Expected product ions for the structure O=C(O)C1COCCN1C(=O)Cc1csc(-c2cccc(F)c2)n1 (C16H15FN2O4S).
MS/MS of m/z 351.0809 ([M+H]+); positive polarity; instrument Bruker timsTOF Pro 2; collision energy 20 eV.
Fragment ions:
• 86.061 10 [C4H8NO+]
• 132.066 13 [C5H10NO3+]
• 192.029 30
• 220.023 18 [C11H7FNOS+]
• 238.034 29
• 305.076 38 [C15H14FN2O2S+]
• 333.071 6 [C16H14FN2O3S+]
• 351.081 100 [C16H16FN2O4S+]
CCS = 179.5
